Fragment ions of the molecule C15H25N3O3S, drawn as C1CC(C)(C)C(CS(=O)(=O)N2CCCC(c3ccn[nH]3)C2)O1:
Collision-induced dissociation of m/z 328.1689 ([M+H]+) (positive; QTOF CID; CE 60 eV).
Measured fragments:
mz,intensity,formula
81.045,100,C4H5N2+
95.086,52,C7H11+
99.081,73,C6H11O+
119.061,92,C7H7N2+
120.068,51,C7H8N2+
121.076,48,C7H9N2+
123.092,42,C7H11N2+
150.103,46,C8H12N3+
